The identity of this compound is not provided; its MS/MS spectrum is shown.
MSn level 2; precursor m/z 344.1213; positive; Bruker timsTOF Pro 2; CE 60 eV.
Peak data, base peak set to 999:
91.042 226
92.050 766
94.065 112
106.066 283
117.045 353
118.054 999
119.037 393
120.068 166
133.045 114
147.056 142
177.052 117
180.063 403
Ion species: [M+H]+. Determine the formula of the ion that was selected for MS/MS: C18H16F2N3O2+. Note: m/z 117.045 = C7H5N2+. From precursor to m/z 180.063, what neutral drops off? C8H8N2O2. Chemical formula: C18H15F2N3O2. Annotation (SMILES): C(=O)(c1ccc2cncn2c1)N1CC(O)CC1c1ccc(F)c(F)c1.
